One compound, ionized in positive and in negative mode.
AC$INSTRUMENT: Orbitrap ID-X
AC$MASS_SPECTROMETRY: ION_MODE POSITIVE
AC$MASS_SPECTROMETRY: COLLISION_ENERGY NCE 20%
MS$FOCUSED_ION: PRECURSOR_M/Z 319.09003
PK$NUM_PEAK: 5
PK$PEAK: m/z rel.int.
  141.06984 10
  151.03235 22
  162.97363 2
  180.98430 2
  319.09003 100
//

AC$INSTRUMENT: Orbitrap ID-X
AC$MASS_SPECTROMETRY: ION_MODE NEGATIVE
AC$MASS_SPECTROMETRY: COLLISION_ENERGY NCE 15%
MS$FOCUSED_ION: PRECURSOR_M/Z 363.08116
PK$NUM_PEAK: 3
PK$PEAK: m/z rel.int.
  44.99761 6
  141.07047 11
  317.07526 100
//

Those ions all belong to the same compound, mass 318.0828 from 319.09003 as [M+H]+, 318.0830 from 363.08116 as [M+HCOO]-.
1. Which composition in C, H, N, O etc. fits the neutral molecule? C19H14N2OS
2. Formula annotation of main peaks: from the [M+HCOO]- precursor, 317.07526 C19H13N2OS-
3. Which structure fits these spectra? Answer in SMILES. c1ccc2cccc(CC(=O)Nc3ccc4scnc4c3)c2c1
